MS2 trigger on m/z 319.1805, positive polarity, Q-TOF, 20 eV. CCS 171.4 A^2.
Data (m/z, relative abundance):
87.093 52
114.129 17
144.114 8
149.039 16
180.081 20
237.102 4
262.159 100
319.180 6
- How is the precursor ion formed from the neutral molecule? [M+H]+
- Elemental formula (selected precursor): C13H27N4O3S+
- What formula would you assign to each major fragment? 262.159 C11H24N3O2S+; 114.129 C7H16N+; 87.093 C4H11N2+
- From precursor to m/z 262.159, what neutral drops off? C2H3NO
- So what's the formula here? C13H26N4O3S
- What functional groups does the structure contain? sulfonamide, urea, piperazine
- Structure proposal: CNC(=O)N1CCN(S(=O)(=O)N(C)C2CCCCC2)CC1
